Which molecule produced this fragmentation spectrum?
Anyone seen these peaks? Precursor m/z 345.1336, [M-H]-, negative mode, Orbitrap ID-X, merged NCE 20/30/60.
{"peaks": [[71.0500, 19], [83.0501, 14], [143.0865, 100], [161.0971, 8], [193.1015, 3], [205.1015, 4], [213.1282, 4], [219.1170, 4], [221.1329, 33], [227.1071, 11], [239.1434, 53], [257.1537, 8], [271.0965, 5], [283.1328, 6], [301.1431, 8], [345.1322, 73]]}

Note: [M-H]- assumed; M = 345.1336 + 1.0073 = 346.1409 Da.
Accurate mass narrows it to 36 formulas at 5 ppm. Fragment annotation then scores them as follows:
C13H23N4O5P +0.8 ppm, 100%
C9H20F2N6O6 -1.0 ppm, 100%
C19H22O6 -2.2 ppm, 100%
Tied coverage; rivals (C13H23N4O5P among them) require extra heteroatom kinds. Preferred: C19H22O6, -2.2 ppm, RDBE 9.
What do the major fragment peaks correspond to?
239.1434 C17H19O-, loss of C2H2O5
221.1329 C17H17-, loss of C2H4O6
143.0865 C11H11-, loss of C8H10O6
83.0501 C5H7O-, loss of C14H14O5
71.0500 C4H7O-, loss of C15H14O5
Answer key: Gibberellins (C19H22O6); SMILES C=C1CC23CC1(O)CCC2C12C=CC(O)C(C)(C(=O)O1)C2C3C(=O)O
Stereo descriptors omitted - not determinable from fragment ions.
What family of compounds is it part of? Prenol lipids / Diterpenoids
